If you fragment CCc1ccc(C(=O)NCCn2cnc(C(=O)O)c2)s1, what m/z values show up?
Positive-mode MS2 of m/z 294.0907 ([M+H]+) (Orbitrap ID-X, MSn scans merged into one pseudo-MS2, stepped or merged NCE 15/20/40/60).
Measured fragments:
<pre>
<p m="44.9794" h="3"/>
<p m="67.0541" h="8"/>
<p m="69.9871" h="6"/>
<p m="70.9949" h="3"/>
<p m="78.0463" h="3"/>
<p m="94.9950" h="3"/>
<p m="95.0491" h="6"/>
<p m="96.0028" h="20"/>
<p m="111.0262" h="6"/>
<p m="123.9976" h="15"/>
<p m="139.0211" h="85"/>
<p m="182.0634" h="100"/>
<p m="294.0912" h="4"/>
</pre>
